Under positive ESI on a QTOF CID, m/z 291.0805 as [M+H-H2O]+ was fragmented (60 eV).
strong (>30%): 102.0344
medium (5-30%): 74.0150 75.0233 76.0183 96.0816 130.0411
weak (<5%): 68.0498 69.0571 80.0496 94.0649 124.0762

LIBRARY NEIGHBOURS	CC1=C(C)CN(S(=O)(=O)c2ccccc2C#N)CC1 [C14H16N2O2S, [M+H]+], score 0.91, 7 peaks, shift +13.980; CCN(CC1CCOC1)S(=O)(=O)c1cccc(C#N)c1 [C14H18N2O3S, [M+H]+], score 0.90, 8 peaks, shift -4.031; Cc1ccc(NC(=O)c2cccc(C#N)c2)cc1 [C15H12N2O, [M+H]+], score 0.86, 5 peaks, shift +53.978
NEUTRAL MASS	308.0831
CANDIDATE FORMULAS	C22H12O2 (+0.2 ppm), C11H17FN2O5S (-1.4 ppm), C14H16N2O4S (+2.3 ppm), C9H17ClN6O2S (+5.1 ppm), C16H17ClO4 (+7.3 ppm); 62 CHNOPSFCl formulas within 10 ppm
FORMULA	C14H16N2O4S
SMILES	N#Cc1ccccc1S(=O)(=O)N1CCCC1CCC(=O)O
